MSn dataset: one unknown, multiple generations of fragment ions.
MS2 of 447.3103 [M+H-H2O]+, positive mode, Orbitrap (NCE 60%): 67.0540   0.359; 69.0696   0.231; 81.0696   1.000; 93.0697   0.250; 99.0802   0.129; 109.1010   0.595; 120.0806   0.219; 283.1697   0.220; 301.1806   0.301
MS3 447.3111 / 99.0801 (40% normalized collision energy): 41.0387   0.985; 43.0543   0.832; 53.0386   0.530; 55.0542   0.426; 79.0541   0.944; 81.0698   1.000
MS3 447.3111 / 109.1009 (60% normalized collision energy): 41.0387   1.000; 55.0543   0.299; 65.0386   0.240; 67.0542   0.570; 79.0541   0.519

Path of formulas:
C27H43O5+, minus C21H32O4 gives C6H11O+
C27H43O5+, minus C19H30O5 gives C8H13+
- Which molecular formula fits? C27H44O6
- Elucidated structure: CC(C(O)CCC(C)(C)O)C1CCC2(O)C3=CC(=O)C4CC(O)C(O)CC4(C)C3CCC12C
- Organisms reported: Polypodium vulgare, Polypodium virginianum, Rhaponticum carthamoides, Spinacia oleracea and others
